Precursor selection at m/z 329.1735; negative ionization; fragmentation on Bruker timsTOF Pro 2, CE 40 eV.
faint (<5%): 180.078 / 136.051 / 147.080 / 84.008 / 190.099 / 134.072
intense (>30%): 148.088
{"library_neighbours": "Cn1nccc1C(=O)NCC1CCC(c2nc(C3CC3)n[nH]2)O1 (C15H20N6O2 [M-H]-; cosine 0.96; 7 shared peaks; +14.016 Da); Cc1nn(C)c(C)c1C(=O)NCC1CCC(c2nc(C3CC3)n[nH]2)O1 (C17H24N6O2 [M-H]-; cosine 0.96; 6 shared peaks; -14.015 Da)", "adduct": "[M-H]-", "formula": "C16H22N6O2", "smiles": "Cc1cnn(C)c1C(=O)NCC1CCC(c2nc(C3CC3)n[nH]2)O1", "name": "N-{[(2R,5S)-5-(3-cyclopropyl-1H-1,2,4-triazol-5-yl)oxolan-2-yl]methyl}-1,4-dimethyl-1H-pyrazole-5-carboxamide"}
